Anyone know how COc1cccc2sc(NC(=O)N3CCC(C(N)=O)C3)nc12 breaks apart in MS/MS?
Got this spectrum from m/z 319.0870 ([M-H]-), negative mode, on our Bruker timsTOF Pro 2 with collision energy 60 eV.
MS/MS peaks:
190.9920	100
70.0299	75
162.9970	61
113.0724	61
164.0055	51
135.9868	7
135.0031	6
111.0563	4
138.0017	4
107.9913	3
179.0287	2
Ion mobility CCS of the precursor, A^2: 175.0
